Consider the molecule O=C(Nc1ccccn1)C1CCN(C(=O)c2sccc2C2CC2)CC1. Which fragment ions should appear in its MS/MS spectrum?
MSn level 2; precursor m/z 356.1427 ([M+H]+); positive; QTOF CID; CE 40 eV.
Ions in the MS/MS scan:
#	peak_mz	Abundance
1	151.0216	39
2	125.0223	5
3	123.0266	100
4	95.0604	2
5	79.0541	5
